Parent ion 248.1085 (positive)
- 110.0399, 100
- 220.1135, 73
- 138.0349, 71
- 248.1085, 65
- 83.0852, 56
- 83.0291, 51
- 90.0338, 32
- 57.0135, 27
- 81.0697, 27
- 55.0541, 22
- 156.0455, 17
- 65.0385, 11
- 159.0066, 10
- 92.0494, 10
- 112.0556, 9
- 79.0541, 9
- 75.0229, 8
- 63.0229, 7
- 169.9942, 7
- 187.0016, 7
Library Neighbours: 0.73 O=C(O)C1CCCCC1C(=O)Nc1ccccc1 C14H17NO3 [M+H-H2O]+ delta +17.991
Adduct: [M+H-H2O]+
Candidate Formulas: C14H16FNO3 (+1.4 ppm), C11H17F2NO4 (-2.9 ppm), C10H15N7S (+3.1 ppm), C9H20ClN5S (-3.8 ppm), C9H17ClFN5O (+4.6 ppm); 8 CHNOPSFCl formulas within 5 ppm
Formula: C14H16FNO3
Fragments: 220.1135 C13H15FNO+, 138.0349 C7H5FNO+, 110.0399 C6H5FN+, 90.0338 C6H4N+, 83.0852 C6H11+
Smiles: O=C(O)C1CCCCC1C(=O)Nc1ccccc1F
Name: 2-[(2-fluorophenyl)carbamoyl]cyclohexane-1-carboxylic acid
Instrument: Orbitrap ID-X, MSn scans merged into one pseudo-MS2
Collision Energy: NCE 20/30/40/60 merged
